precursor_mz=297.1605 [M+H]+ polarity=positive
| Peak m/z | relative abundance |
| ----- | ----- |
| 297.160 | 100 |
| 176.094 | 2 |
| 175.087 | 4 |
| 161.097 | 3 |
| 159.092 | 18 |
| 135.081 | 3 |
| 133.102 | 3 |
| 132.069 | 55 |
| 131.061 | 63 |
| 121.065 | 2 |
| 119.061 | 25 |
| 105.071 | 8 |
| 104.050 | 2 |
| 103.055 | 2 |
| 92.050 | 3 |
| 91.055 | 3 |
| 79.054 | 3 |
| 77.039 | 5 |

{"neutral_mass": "296.1525", "formula": "C18H20N2O2", "precursor_ion": "C18H21N2O2+", "smiles": "Cc1ccc(C)c(OCC(O)Cn2cnc3ccccc32)c1", "instrument": "Bruker timsTOF Pro 2", "collision_energy": "stepped 20/40/60 eV", "ccs": "172.0"}
